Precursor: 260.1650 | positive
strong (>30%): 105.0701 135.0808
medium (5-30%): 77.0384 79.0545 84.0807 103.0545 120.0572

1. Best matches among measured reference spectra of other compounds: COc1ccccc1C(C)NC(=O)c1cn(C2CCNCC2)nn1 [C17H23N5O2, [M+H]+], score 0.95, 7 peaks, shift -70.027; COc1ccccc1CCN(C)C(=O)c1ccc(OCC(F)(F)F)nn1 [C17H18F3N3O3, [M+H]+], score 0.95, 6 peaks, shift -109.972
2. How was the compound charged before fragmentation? [M+H-H2O]+
3. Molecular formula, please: C16H23NO3
4. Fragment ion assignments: 135.0808 C9H11O+; 105.0701 C8H9+; 103.0545 C8H7+; 84.0807 C5H10N+; 79.0545 C6H7+
5. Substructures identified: amide, alcohol, methoxy, benzene ring
6. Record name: 3-(2-methoxyphenyl)-N-[(1r,3s)-3-hydroxy-3-methylcyclobutyl]butanamide
7. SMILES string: COc1ccccc1C(C)CC(=O)NC1CC(C)(O)C1
8. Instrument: Bruker timsTOF Pro 2
9. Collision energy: 40 eV
10. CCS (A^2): 157.4
